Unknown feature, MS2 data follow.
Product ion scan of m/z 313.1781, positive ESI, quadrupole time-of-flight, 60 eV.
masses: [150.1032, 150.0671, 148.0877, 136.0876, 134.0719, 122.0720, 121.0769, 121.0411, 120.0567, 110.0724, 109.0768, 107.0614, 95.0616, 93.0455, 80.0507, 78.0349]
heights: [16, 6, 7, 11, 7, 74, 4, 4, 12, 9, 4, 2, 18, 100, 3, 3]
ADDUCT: [M+H]+
FORMULA: C16H20N6O
GROUPS: amide, aniline nitrogen, pyrimidine
SMILES: Cc1ccc(N2CCCN(C(=O)c3ccnc(C)n3)CC2)nn1
